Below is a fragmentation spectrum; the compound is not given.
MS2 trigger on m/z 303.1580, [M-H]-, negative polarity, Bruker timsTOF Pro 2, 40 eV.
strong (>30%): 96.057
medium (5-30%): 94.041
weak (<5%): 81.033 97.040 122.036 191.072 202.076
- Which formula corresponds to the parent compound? C14H20N6O2
- Structure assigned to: 2-(1-methyl-1H-1,2,3-triazol-5-yl)-N-[(1S,2R)-2-[(1-methyl-1H-pyrazol-4-yl)oxy]cyclopentyl]acetamide
- Identify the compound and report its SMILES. Cn1cc(OC2CCCC2NC(=O)Cc2cnnn2C)cn1
